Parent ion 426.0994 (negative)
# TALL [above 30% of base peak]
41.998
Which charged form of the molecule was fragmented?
[M+Cl]-
Monoisotopic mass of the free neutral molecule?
391.1299
Candidate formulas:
C19H22ClN3O4 (+0.3 ppm), C14H27F2NO5S2 (+0.3 ppm), C16H24F2N3O2PS (+1.3 ppm), C20H17F4N3O (-2.0 ppm), C11H19FN9O4P (+4.7 ppm); 60 CHNOPSFCl formulas within 5 ppm
Elemental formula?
C19H22ClN3O4
Product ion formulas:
41.998 CNO-
Candidate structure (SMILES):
COCC1(O)CCN(C(=O)Nc2ccnc(Oc3ccccc3Cl)c2)CC1
Instrument:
Orbitrap ID-X
CE:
NCE 60%
